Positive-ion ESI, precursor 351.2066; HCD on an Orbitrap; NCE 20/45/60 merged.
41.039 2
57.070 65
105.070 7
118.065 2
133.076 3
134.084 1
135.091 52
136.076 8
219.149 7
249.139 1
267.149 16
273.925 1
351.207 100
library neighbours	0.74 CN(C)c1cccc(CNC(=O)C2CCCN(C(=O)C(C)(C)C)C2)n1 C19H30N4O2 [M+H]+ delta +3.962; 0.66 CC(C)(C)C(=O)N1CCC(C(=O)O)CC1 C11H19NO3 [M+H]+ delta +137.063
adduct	[M+H]+
neutral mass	350.1994
formula	C22H26N2O2
smiles	Cc1cccc(CC(=O)Nc2ccc3c(c2)N(C(=O)C(C)(C)C)CC3)c1
